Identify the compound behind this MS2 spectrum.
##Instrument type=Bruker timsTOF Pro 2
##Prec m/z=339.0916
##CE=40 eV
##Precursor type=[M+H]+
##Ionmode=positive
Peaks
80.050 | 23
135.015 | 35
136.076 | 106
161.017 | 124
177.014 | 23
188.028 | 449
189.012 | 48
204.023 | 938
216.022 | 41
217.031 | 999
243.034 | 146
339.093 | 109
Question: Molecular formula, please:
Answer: C17H14N4O2S
Question: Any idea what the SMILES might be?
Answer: O=c1c2sc3ncccc3c2ncn1Cc1noc2c1CCCC2
